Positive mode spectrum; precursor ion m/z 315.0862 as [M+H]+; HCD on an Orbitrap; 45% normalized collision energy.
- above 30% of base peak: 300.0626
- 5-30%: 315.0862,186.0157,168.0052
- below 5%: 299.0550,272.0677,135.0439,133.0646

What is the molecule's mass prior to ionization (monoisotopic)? 314.0790
Parent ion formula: C17H15O6+
Major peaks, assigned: 300.0626 C16H12O6+
What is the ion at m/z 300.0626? C16H12O6+
In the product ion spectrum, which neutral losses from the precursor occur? CH3 (a methyl radical) to 300.0626
Which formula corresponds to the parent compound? C17H14O6
Number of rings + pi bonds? 11
Compound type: Phenylpropanoids and polyketides / Flavonoids
Biosynthetic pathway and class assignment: Shikimates and Phenylpropanoids / Flavonoids / Flavones
Substructure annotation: phenol, methoxy, benzene ring
Which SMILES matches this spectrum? COc1ccc(-c2cc(=O)c3c(O)c(OC)c(O)cc3o2)cc1
Compound: Pectolinarigenin
